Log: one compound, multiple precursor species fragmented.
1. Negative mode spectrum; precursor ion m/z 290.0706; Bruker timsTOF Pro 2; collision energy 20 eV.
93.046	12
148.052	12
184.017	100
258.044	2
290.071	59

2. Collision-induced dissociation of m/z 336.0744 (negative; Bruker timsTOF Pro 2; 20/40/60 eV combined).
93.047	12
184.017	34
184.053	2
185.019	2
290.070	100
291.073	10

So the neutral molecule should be 291.0779 from 290.0706 as [M-H]-, 291.0762 from 336.0744 as [M+HCOO]-.
formula	C14H14ClN3O2
fragments	from the [M+HCOO]- precursor, 290.070 C14H13ClN3O2-, 184.017 C8H7ClNO2-, 93.047 C5H5N2-
name	5-(4-CHLORO-2-METHOXYBENZOYL)-4,5,6,7-TETRAHYDRO-1H-IMIDAZO[4,5-C]PYRIDINE
smiles	c1(OC)cc(Cl)ccc1C(=O)N1CCc2nc[nH]c2C1
